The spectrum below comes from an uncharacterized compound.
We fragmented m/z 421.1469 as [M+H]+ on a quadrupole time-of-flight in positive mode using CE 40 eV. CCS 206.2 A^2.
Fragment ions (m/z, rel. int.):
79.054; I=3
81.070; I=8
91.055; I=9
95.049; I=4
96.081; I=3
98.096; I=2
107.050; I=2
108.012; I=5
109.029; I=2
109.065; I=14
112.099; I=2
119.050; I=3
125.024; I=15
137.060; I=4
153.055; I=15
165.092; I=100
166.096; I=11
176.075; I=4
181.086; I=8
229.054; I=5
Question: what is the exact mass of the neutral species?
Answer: 420.1389
Question: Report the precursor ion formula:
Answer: C17H29N2O6S2+
Question: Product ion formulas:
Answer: 229.054 C10H13O4S+; 176.075 C7H14NO2S+; 165.092 C10H13O2+; 137.060 C8H9O2+; 109.065 C7H9O+; 108.012 C2H6NO2S+; 91.055 C7H7+; 81.070 C6H9+
Question: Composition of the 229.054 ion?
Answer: C10H13O4S+
Question: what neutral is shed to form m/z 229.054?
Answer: C7H16N2O2S
Question: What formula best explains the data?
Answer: C17H28N2O6S2
Question: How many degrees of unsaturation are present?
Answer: 5
Question: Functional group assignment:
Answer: sulfonamide; benzene ring
Question: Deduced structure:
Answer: CCOc1ccc(S(=O)(=O)NC2CCCCC2NS(C)(=O)=O)cc1OCC
Question: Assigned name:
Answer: 3,4-diethoxy-N-(2-methanesulfonamidocyclohexyl)benzene-1-sulfonamide
